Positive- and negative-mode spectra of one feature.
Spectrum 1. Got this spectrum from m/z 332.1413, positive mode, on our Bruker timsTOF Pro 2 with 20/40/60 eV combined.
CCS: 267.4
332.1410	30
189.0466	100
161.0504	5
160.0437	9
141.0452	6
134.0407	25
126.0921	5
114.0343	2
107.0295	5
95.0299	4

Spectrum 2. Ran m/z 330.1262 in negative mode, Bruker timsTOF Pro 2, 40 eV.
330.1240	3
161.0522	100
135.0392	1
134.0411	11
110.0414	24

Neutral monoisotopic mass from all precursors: 331.1340 from 332.1413 as [M+H]+, 331.1335 from 330.1262 as [M-H]-.
1. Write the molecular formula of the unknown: C17H18FN3O3
2. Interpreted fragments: from the [M+H]+ precursor, 189.0466 C10H6FN2O+; 161.0504 C9H6FN2+; 160.0437 C9H5FN2+; 141.0452 C9H5N2+; 126.0921 C7H12NO+
3. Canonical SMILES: C(=O)(O)C1CCN(C(=O)c2ccn(-c3ccc(F)cc3)n2)C(C)C1
